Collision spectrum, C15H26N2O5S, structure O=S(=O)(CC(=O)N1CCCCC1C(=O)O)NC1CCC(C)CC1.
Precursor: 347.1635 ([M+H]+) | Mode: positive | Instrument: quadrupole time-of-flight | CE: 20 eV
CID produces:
m/z (Th)  Intensity %  Annotation
205.0646  100
251.0703  85  C8H15N2O5S+
234.0429  80  C8H12NO5S+
233.0599  62  C8H13N2O4S+
301.1587  48  C14H25N2O3S+
329.1550  21  C15H25N2O4S+
347.1647  12  C15H27N2O5S+
114.1292  11  C7H16N+
170.0811  9  C8H12NO3+
207.0657  8
97.1021  8  C7H13+
235.0392  4
253.0628  4
84.0805  4  C5H10N+
112.0762  3  C6H10NO+
154.0883  3
236.0390  3
188.0404  2
253.0753  2
Collision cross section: 184.1
